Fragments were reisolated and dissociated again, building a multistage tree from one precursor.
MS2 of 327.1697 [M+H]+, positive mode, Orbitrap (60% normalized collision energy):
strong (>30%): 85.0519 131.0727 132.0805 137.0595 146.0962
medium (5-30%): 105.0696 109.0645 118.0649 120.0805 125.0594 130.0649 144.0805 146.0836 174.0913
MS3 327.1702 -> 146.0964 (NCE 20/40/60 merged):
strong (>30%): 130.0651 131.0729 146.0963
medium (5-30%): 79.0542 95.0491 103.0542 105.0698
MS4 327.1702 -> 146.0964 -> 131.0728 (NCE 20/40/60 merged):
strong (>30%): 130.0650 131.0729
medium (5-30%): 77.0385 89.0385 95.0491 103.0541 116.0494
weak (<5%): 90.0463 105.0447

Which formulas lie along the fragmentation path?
C19H23N2O3+ -(C9H11NO3)-> C10H12N+ -(CH3)-> C9H9N+
formula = C19H22N2O3
smiles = c12ccccc1CN(C(=O)COc1cccc(OC)c1)CCN2C
